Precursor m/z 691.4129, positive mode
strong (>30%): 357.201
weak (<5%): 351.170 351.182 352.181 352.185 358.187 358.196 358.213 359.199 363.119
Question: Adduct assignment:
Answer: [2M+Na]+
Question: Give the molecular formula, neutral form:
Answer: C16H26N6O2
Question: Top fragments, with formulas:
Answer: 357.201 C16H26N6NaO2+
Question: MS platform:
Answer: Bruker timsTOF Pro 2
Question: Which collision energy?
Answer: 20 eV
Question: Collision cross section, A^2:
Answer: 259.7
